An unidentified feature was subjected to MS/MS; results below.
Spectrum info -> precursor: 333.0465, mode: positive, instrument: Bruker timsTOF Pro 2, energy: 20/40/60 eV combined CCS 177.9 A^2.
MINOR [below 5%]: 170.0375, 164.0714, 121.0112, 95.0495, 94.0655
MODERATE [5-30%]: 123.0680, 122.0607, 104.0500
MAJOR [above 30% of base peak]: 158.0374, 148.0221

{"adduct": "[M+H]+", "neutral_mass": "332.0386", "precursor_ion": "C16H14ClN2O2S+", "fragments": "164.0714 C9H10NO2+; 158.0374 C7H9ClNO+; 148.0221 C8H6NS+; 122.0607 C7H8NO+; 104.0500 C7H6N+", "formula": "C16H13ClN2O2S", "rdbe": "11", "groups": "amide; methoxy; nitrile; thioether; benzene ring; aryl chloride", "smiles": "COc1ccc(Cl)c(NC(=O)CSc2ccc(C#N)cc2)c1", "name": "N-(2-chloro-5-methoxyphenyl)-2-[(4-cyanophenyl)sulfanyl]acetamide"}
